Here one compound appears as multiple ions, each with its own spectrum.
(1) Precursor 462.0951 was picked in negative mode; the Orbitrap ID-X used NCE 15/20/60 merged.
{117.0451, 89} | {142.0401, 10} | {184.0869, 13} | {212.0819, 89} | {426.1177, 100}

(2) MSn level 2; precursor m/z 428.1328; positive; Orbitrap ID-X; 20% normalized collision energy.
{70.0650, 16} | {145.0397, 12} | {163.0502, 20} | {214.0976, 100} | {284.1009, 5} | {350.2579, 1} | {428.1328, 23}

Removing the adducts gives 427.1257 from 462.0951 as [M+Cl]-, 427.1255 from 428.1328 as [M+H]+.
Suggest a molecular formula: C21H16F3N5O2. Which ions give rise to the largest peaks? from the [M+H]+ precursor, 284.1009 C13H13F3N3O+; 214.0976 C12H12N3O+; 145.0397 C8H5N2O+; 70.0650 C4H8N+. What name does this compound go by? 3-(2-{3-[3-(TRIFLUOROMETHYL)PHENYL]-1,2,4-OXADIAZOL-5-YL}PYRROLIDINE-1-CARBONYL)-1H-INDAZOLE. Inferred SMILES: O=C(c1n[nH]c2ccccc12)N1CCCC1c1nc(-c2cccc(C(F)(F)F)c2)no1.
